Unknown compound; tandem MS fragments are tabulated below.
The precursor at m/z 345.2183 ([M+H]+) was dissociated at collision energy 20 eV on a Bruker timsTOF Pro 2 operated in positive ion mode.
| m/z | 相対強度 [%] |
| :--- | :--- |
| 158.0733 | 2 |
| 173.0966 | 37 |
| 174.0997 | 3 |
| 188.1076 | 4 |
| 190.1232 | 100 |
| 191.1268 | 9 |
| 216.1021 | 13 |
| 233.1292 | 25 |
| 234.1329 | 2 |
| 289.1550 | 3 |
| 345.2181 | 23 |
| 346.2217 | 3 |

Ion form [M+H]+; neutral M computed as 345.2183 - 1.0073 = 344.2110.
Accurate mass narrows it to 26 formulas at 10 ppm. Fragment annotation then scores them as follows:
C11H30FN6O3P +2.7 ppm, 93%
C20H28N2O3 +3.0 ppm, 91%
C10H26F2N8O3 +4.2 ppm, 76%
Rather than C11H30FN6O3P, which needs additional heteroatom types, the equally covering C20H28N2O3 is selected (+3.0 ppm, RDBE 8).
Fragments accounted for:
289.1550 C16H21N2O3+, loss of C4H8
233.1292 C13H17N2O2+, loss of C7H12O
216.1021 C13H14NO2+, loss of C7H15NO
190.1232 C12H16NO+, loss of C8H13NO2
188.1076 C12H14NO+, loss of C8H15NO2
173.0966 C12H13O+, loss of C8H16N2O2
Structural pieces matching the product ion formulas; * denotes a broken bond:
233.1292 *NC(=O)N1Cc2ccc(OC)cc2C2(CC2)C1
216.1021 *C(=O)N1Cc2ccc(OC)cc2C2(CC2)C1
190.1232 *N1Cc2ccc(OC)cc2C2(CC2)C1
188.1076 *N1Cc2ccc(OC)cc2C2(CC2)C1
Structure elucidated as CCC1CC(NC(=O)N2Cc3ccc(OC)cc3C3(CC3)C2)CCO1; its formula is C20H28N2O3.
